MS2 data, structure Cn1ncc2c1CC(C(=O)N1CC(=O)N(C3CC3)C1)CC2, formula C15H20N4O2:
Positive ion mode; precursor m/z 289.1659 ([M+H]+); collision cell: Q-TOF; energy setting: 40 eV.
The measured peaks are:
MZ:94.0654 | rel:5 | ion:C6H8N+
MZ:133.0764 | rel:4 | ion:C8H9N2+
MZ:135.0922 | rel:100 | ion:C8H11N2+
MZ:163.0870 | rel:8 | ion:C9H11N2O+
MZ:181.0975 | rel:7 | ion:C9H13N2O2+
MZ:192.1135 | rel:26 | ion:C10H14N3O+
CCS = 175.8
